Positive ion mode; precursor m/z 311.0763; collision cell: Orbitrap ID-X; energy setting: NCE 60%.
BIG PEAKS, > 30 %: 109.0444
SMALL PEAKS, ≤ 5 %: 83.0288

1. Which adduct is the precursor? [M+H]+
2. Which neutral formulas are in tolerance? C9H11N8O3P (-0.5 ppm), C16H11FN4S (+0.6 ppm), C14H13F2N2O2P (+2.4 ppm), C8H15FN6O2S2 (+2.7 ppm), C14H18Cl2F2O (-4.0 ppm); 31 CHNOPSFCl formulas within 5 ppm
3. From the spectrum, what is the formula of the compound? C16H11FN4S
4. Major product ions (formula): 109.0444 C7H6F+
5. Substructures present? thioether; benzene ring; indole; aryl fluoride
6. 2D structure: c1cc(F)ccc1CSc1nnc2c(n1)[nH]c1ccccc12
